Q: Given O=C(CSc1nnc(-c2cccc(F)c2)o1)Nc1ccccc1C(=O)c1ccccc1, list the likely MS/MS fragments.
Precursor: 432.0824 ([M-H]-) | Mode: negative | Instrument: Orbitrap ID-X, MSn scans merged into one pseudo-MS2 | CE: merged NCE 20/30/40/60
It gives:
* 41.998 0.26 CNO-
* 57.975 1.00 CNS-
* 95.030 0.13 C6H4F-
* 115.981 0.17
* 139.020 0.15
* 145.041 0.09 C8H5N2O-
* 163.031 0.38 C8H4FN2O-
* 178.042 0.23
* 195.003 0.33 C8H4FN2OS-
* 221.072 0.49
* 358.100 0.14
* 432.082 0.12 C23H15FN3O3S-
